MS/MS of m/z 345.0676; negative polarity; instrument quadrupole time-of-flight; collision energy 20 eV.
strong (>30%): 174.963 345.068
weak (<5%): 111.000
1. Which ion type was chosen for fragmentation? [M-H]-
2. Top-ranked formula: C14H19ClN2O4S
3. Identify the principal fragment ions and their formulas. 174.963 C6H4ClO2S-
4. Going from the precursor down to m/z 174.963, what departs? C8H14N2O2
5. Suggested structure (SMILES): CC1(NC(=O)C(CO)NS(=O)(=O)c2ccc(Cl)cc2)CCC1
